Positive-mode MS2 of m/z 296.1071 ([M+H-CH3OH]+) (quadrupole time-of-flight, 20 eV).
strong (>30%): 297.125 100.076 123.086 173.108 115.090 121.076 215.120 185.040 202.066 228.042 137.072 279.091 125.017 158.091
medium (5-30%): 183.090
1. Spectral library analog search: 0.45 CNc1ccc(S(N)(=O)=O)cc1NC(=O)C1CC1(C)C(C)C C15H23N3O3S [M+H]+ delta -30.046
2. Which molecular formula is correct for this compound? C14H21N3O4S
3. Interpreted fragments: 173.108 C11H13N2+, 121.076 C7H9N2+, 100.076 C5H10NO+
4. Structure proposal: CNc1ccc(S(N)(=O)=O)cc1NC(=O)CC1(OC)CCC1
